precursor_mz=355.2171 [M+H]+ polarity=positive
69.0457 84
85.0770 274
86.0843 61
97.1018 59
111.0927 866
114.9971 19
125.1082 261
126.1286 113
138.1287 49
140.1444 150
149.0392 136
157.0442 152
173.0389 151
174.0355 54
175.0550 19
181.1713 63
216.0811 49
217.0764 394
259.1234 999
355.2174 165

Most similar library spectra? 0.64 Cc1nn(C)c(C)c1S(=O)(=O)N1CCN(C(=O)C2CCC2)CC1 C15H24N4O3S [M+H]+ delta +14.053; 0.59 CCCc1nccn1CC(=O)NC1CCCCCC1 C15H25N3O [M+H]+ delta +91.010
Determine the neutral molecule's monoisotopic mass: 354.2089
Formulas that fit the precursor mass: C17H30N4O2S (+2.5 ppm), C16H32ClFN2O3 (+3.6 ppm), C18H31N2O3P (+7.3 ppm), C14H32Cl2N6 (+9.2 ppm); 34 CHNOPSFCl formulas within 10 ppm
Assigned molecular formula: C17H30N4O2S
Annotated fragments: 259.1234 C10H19N4O2S+; 157.0442 C6H9N2OS+; 125.1082 C7H13N2+; 111.0927 C6H11N2+; 85.0770 C4H9N2+
What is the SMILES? CC1CCC(N2CCN(S(=O)(=O)c3cn(C(C)C)cn3)CC2)CC1
Which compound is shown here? 1-(4-methylcyclohexyl)-4-{[1-(propan-2-yl)-1H-imidazol-4-yl]sulfonyl}piperazine
Instrument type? Bruker timsTOF Pro 2
Collision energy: 40 eV
Collision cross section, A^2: 186.8
